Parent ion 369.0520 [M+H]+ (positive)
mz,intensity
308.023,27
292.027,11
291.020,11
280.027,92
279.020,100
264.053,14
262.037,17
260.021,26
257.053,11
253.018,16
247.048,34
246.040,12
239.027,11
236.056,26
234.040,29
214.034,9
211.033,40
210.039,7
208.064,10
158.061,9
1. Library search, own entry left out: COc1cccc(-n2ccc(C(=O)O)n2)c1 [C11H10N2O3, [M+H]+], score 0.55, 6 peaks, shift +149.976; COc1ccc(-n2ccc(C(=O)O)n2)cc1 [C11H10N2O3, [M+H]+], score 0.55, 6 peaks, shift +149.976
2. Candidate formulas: C16H11F3N2O3S (+1.3 ppm), C14H8N8O3S (+1.9 ppm), C16H14FO7P (-3.8 ppm); 183 CHNOPSFCl formulas within 10 ppm
3. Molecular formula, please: C16H11F3N2O3S
4. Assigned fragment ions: 308.023 C14H7F3N2OS+, 257.053 C14H7F2N2O+, 247.048 C13H6F3N2+, 239.027 C13H7N2OS+
5. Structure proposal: COc1ccc(-c2cc(C(F)(F)F)c(C#N)c(SCC(=O)O)n2)cc1
6. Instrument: Bruker timsTOF Pro 2
7. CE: 60 eV
8. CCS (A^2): 179.4
